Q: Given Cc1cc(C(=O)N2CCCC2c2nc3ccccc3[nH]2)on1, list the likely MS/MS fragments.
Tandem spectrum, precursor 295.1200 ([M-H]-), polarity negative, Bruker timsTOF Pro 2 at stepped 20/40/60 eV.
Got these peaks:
above 30% of base peak at m/z 157.077 [C10H9N2-]; 212.082 [C12H10N3O-]; 295.120 [C16H15N4O2-].
5-30% at m/z 130.054 [C8H6N2-]; 156.069 [C10H8N2-]; 169.077 [C11H9N2-].
below 5% at m/z 117.045 [C7H5N2-]; 125.035 [C5H5N2O2-]; 131.061 [C8H7N2-]; 142.041 [C8H4N3-]; 167.061 [C11H7N2-]; 184.088 [C11H10N3-]; 186.103 [C11H12N3-].
Collision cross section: 181.5
